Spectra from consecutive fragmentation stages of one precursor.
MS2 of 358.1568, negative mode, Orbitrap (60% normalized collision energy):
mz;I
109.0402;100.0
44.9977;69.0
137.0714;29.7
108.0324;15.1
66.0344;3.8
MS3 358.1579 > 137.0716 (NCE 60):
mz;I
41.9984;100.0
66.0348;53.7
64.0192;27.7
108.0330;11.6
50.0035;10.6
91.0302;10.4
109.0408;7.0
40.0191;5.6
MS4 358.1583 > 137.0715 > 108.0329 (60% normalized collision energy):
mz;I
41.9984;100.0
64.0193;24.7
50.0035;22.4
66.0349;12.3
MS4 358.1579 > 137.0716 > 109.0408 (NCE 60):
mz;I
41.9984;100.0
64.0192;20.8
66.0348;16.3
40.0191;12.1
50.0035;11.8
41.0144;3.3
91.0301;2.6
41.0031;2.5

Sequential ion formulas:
C16H22F2N3O4- -(C9H13F2NO3)-> C7H9N2O- -(C2H5)-> C5H4N2O-
C16H22F2N3O4- -(C9H13F2NO3)-> C7H9N2O- -(C2H4)-> C5H5N2O-
adduct: [M+HCOO]-
formula: C15H21F2N3O2
smiles: CCOc1cccc(NC(=O)NC2(C)CCC(F)(F)CC2)n1
